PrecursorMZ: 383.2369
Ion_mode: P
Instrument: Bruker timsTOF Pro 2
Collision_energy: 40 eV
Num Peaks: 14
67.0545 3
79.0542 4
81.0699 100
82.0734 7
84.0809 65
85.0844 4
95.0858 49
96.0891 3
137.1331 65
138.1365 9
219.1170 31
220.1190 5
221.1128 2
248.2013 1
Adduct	[M+H]+
Diagnostic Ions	84.0809 = tetrahydropyridinium (piperidine type)
Formula	C20H34N2O3S
Rdbe	5
Smiles	C1CN(C(=O)C2CCC3CCCCC3C2)CCC1N1CCS(=O)(=O)CC1
Name	4-[1-(decahydronaphthalene-2-carbonyl)piperidin-4-yl]-1lambda6-thiomorpholine-1,1-dione
